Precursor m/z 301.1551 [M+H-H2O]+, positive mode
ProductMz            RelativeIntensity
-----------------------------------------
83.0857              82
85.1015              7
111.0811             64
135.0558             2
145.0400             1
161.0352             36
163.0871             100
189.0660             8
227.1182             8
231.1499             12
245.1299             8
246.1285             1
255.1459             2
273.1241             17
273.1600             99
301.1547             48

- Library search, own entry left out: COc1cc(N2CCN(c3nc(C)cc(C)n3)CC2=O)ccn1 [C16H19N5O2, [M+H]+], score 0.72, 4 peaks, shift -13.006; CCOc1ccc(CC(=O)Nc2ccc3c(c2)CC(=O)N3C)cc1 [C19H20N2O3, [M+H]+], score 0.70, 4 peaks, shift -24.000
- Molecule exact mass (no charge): 318.1580
- Candidate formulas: C17H22N2O4 (+1.4 ppm), C14H23FN2O5 (-2.2 ppm), C10H19F5N6 (-2.3 ppm), C18H23FN2S (+5.6 ppm), C10H19FN8O3 (+6.2 ppm); 33 CHNOPSFCl formulas within 10 ppm
- Formula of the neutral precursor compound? C17H22N2O4
- Which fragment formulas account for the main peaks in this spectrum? 273.1600 C16H21N2O2+; 163.0871 C9H11N2O+; 83.0857 C6H11+
- Groups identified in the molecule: carboxylic acid, amide, nitrile, benzene ring
- Predicted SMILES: CCOc1ccc(C#N)cc1NC(=O)CC(CC)(CC)C(=O)O
- What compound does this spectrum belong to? 3-[(5-cyano-2-ethoxyphenyl)carbamoyl]-2,2-diethylpropanoic acid
- Which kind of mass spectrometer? Bruker timsTOF Pro 2
- Which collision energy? 20 eV
- Collision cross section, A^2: 178.5
